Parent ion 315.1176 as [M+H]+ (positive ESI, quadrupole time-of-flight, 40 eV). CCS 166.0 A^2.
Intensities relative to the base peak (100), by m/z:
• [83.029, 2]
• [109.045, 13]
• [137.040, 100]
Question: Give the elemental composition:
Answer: C14H19FN2O3S
Question: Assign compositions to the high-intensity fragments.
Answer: 137.040 C8H6FO+, 109.045 C7H6F+
Question: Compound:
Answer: [1-(2-fluoro-5-methylbenzoyl)piperidin-3-yl]methanesulfonamide
Question: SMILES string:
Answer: Cc1ccc(F)c(C(=O)N2CCCC(CS(N)(=O)=O)C2)c1
